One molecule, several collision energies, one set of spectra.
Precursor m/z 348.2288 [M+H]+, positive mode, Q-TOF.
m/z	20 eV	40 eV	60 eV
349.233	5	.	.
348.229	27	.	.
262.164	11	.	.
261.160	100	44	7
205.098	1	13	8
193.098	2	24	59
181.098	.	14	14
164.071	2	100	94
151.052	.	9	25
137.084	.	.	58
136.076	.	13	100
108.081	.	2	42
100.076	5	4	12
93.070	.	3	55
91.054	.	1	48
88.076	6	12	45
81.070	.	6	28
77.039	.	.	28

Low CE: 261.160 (C15H21N2O2+) most intense. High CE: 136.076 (C8H10NO+) most intense.
1. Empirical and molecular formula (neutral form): C19H29N3O3
2. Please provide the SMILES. CC(C)c1cc(C(=O)N2CCC(C)(N3CCOCC3)CC2)cc(O)n1
3. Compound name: 4-[4-methyl-4-(morpholin-4-yl)piperidine-1-carbonyl]-6-(propan-2-yl)pyridin-2-ol
